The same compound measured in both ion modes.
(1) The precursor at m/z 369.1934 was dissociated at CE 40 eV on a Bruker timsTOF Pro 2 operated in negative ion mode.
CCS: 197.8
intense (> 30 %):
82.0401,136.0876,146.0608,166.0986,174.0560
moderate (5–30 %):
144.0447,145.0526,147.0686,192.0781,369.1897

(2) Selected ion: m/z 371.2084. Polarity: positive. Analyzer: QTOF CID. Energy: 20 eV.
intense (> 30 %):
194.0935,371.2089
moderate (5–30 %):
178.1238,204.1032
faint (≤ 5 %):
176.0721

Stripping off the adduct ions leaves 370.2007 from 369.1934 as [M-H]-, 370.2011 from 371.2084 as [M+H]+.
Q: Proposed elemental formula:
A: C20H26N4O3
Q: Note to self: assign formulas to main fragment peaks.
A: from the [M-H]- precursor, 174.0560 C10H8NO2-; 166.0986 C8H12N3O-; 146.0608 C9H8NO-; 136.0876 C7H10N3-; 82.0401 C3H4N3-
Q: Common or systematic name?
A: 7-ethoxy-N-{1-[(oxolan-3-yl)methyl]-1H-pyrazol-5-yl}-1,2,3,4-tetrahydroisoquinoline-2-carboxamide
Q: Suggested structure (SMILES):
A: CCOc1ccc2c(c1)CN(C(=O)Nc1ccnn1CC1CCOC1)CC2
